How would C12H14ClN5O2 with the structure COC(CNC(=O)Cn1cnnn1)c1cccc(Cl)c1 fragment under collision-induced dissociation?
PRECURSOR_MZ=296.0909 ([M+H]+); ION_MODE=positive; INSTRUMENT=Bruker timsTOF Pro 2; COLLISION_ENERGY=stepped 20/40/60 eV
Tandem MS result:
mz	Relative intensity	label
101.039	0.24	C8H5+
102.046	0.41	C8H6+
118.065	0.16	C8H8N+
119.072	0.20	C8H9N+
125.016	0.24	C7H6Cl+
130.065	0.26	C9H8N+
137.015	0.43	C8H6Cl+
144.068	0.16
162.011	0.31	C9H5ClN+
166.042	0.19	C9H9ClN+
179.038	1.00
208.065	0.27
236.059	0.79
CCS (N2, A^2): 163.6
